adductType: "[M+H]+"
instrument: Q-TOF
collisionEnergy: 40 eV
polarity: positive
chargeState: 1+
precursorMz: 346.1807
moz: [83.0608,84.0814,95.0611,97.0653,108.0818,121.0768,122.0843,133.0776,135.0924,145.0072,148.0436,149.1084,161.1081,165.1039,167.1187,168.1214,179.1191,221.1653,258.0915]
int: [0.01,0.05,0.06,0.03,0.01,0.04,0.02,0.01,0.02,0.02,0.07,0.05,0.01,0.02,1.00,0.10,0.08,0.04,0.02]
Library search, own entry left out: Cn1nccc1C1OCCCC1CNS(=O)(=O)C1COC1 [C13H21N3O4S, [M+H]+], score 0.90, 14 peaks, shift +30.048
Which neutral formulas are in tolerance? C13H21F2N7O2 (+2.7 ppm), C15H27N3O4S (+3.5 ppm), C13H29F2N3OS2 (+4.1 ppm); 46 CHNOPSFCl formulas within 10 ppm
Deduce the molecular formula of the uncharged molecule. C15H27N3O4S
Identify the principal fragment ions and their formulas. 179.1191 C10H15N2O+, 167.1187 C9H15N2O+, 148.0436 C5H10NO2S+
Detected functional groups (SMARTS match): methoxy; sulfonamide; pyrazole
Translate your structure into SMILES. COC(C)(C)CS(=O)(=O)NCC1CCCOC1c1ccnn1C
